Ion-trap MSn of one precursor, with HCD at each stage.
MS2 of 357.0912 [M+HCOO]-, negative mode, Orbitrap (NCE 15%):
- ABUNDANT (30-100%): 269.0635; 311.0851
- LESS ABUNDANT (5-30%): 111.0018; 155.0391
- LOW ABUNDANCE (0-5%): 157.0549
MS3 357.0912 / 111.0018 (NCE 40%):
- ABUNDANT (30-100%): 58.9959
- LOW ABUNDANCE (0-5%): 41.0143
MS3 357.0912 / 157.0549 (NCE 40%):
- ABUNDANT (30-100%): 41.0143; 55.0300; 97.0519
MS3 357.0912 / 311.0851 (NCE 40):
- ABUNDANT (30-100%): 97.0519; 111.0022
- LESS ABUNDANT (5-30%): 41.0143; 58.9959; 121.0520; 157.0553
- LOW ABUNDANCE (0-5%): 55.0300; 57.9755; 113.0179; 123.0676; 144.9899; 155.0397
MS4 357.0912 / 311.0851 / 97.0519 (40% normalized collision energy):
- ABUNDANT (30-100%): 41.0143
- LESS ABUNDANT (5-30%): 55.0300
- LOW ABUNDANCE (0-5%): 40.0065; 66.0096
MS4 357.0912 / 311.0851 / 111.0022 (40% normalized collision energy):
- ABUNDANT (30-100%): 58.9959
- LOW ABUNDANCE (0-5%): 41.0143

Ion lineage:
C11H17N8O2S2-, minus C7H14N6O2S gives C4H3N2S-
C11H17N8O2S2-, minus C6H8N4O2S gives C5H9N4S-
C11H17N8O2S2-, minus CH2O2 gives C10H15N8S2-, minus C7H10N4S2 gives C3H5N4-
C11H17N8O2S2-, minus CH2O2 gives C10H15N8S2-, minus C6H12N6S gives C4H3N2S-
FORMULA	C10H16N8S2
CLASS	Organoheterocyclic compounds > Azoles > Thiazoles
SMILES	S(CCNC(=NC)NC#N)Cc1csc(N=C(N)N)n1
NAME	Tiotidine
